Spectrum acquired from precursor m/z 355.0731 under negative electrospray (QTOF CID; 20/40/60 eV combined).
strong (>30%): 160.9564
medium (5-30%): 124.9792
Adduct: [M-H]-
Neutral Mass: 356.0807
Precursor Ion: C15H17Cl2N4O2-
Fragments: 160.9564 C6H3Cl2O-; 124.9792 C6H2ClO-
Formula: C15H18Cl2N4O2
Rdbe: 8
Groups: tertiary amine, benzene ring, piperidine, aryl chloride
Smiles: O=c1nc(C2CCCCN2CCOc2ccc(Cl)cc2Cl)[nH][nH]1
Name: 5-{1-[2-(2,4-dichlorophenoxy)ethyl]piperidin-2-yl}-2,3-dihydro-1H-1,2,4-triazol-3-one
